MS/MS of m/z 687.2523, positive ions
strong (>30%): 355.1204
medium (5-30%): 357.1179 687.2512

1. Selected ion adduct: [2M+Na]+
2. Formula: C16H20N4O2S
3. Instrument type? Bruker timsTOF Pro 2
4. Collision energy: 20 eV
5. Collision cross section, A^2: 252.7
